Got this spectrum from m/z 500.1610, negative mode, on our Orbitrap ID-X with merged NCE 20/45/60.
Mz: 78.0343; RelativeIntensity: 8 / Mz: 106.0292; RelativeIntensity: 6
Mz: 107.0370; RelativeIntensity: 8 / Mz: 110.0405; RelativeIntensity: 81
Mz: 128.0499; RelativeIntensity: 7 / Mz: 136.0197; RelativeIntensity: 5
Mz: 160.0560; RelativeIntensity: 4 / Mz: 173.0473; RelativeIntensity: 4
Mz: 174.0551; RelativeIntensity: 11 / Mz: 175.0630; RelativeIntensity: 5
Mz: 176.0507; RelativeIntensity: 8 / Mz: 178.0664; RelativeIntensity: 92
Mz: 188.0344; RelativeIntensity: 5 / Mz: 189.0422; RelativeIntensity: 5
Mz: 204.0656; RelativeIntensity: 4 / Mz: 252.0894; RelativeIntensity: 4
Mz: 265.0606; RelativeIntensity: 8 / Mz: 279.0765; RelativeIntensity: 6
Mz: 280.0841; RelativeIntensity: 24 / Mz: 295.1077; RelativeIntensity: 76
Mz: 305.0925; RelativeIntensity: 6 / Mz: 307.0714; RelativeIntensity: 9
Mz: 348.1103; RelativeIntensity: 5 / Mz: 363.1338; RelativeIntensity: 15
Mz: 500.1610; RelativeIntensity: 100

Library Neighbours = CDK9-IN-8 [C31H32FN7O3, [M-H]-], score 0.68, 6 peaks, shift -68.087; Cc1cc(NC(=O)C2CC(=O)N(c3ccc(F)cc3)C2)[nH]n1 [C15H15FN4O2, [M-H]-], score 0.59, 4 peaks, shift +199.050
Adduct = [M-H]-
Formula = C28H24FN3O5
Fragments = 295.1077 C17H15N2O3-; 280.0841 C16H12N2O3-; 110.0405 C6H5FN-
Name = Cabozantinib
Smiles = COc1cc2nccc(Oc3ccc(NC(=O)C4(C(=O)Nc5ccc(F)cc5)CC4)cc3)c2cc1OC
